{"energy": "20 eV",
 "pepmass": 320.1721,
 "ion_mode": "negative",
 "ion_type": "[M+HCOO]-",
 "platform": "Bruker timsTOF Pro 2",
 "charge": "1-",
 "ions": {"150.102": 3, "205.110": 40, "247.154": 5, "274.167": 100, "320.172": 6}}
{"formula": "C14H21N5O", "precursor_ion": "C15H22N5O3-", "fragments": "274.167 C14H20N5O-; 247.154 C13H19N4O-; 205.110 C10H13N4O-", "rdbe": "7", "groups": "nitrile; urea; imidazole", "smiles": "CC(C)(C#N)CNC(=O)NCC1CCc2nccn2C1"}
